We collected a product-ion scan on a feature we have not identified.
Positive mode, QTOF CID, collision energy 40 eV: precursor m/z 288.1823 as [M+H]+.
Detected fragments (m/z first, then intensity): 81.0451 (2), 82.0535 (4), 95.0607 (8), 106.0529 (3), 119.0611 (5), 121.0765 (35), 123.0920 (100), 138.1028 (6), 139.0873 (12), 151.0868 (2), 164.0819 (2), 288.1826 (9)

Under [M+H]+, neutral M equals 288.1823 - 1.0073 = 287.1750 Da.
Note: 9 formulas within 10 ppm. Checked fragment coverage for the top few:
C15H21N5O +1.4 ppm, 97%
C12H22FN5O2 -2.5 ppm, 94%
C13H26N3O2P -4.3 ppm, 96%
C14H26ClN3O -4.9 ppm, 72%
C10H21F4N5 +6.0 ppm, 2%
Tie-break: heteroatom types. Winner C15H21N5O (+1.4 ppm, RDBE 8); runner-up C13H26N3O2P needs more element kinds.
Given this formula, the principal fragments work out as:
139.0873 C7H11N2O+, loss of C8H11N3
138.1028 C7H12N3+, loss of C8H10N2O
123.0920 C7H11N2+, loss of C8H11N3O
121.0765 C7H9N2+, loss of C8H13N3O
119.0611 C7H7N2+, loss of C8H15N3O
95.0607 C5H7N2+, loss of C10H15N3O
82.0535 C4H6N2+, loss of C11H16N3O
Each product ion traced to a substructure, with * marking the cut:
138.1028 *NC1CCc2nccn2C1
123.0920 *Cc1c(C)nn(C)c1C
121.0765 *C1CCc2nccn2C1
119.0611 *C1CCc2nccn2C1
The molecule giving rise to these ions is C(=O)(Cc1c(C)nn(C)c1C)NC1CCc2nccn2C1 (C15H21N5O).
